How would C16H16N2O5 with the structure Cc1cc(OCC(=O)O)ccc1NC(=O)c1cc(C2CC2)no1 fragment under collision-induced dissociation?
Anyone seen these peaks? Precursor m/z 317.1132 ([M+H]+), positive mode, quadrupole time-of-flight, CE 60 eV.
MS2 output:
# mass|Height [%]|label
77.039|79.1|C6H5+
79.055|22.3|C6H7+
80.050|28.5|C5H6N+
82.066|15.4|C5H8N+
91.055|39.5|C7H7+
93.058|100.0|C6H7N+
104.050|26.0|C7H6N+
105.034|19.0|C7H5O+
106.066|19.2|C7H8N+
107.050|20.3|C7H7O+
108.045|13.2|C6H6NO+
117.057|13.2|C8H7N+
121.053|20.1|C7H7NO+
122.061|58.9|C7H8NO+
132.045|15.9|C8H6NO+
134.060|17.7|C8H8NO+
CCS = 181.8
